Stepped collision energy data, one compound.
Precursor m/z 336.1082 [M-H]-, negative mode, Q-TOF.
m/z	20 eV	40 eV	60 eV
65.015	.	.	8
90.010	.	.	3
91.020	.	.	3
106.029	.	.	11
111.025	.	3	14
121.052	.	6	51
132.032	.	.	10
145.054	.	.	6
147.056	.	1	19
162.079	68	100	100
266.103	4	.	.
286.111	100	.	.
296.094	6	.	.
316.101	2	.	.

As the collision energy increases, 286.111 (C14H13FN5O-) gives way to 162.079 (C7H8N5-) as the dominant ion.
Fragments	286.111 C14H13FN5O-; 162.079 C7H8N5-; 111.025 C6H4FO-
Formula	C15H14F3N5O
Smiles	Cc1nc(NCc2c(F)cccc2OC(F)F)c2cnn(C)c2n1
